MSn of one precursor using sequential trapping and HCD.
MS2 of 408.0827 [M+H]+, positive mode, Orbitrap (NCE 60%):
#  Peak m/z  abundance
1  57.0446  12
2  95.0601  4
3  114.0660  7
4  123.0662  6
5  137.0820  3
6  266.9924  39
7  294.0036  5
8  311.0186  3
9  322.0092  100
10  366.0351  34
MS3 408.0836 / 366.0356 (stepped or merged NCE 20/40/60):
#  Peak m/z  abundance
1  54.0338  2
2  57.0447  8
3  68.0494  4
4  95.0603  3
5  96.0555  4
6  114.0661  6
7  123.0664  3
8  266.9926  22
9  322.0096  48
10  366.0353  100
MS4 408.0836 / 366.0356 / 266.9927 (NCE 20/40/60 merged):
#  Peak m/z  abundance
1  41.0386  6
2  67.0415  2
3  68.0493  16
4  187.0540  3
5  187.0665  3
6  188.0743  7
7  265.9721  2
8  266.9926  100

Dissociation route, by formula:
C17H20BrFN5O+, minus C3H6 gives C14H14BrFN5O+, minus C3H5N3O gives C11H9BrFN2+
Neutral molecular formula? C17H19BrFN5O. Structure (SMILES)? Cc1nc(-c2cn(CCO)c(-c3ccc(Br)cc3F)n2)n(C(C)C)n1.
